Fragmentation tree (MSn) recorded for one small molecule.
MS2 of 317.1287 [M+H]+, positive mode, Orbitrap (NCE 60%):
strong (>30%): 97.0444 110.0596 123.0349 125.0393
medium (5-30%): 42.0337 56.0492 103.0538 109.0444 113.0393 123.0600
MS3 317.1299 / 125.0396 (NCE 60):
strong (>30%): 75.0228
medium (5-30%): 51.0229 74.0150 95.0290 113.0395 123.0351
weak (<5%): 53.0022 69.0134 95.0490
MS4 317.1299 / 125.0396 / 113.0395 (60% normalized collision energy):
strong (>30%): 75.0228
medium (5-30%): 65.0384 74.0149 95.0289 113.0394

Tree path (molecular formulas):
C17H18FN2O3+, minus C10H12N2O2 gives C7H6FO+, minus C gives C6H6FO+
Q: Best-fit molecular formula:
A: C17H17FN2O3
Q: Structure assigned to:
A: 2-(4-fluorophenoxy)-1-{3-[(2-methylpyridin-4-yl)oxy]azetidin-1-yl}ethan-1-one
Q: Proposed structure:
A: Cc1cc(OC2CN(C(=O)COc3ccc(F)cc3)C2)ccn1
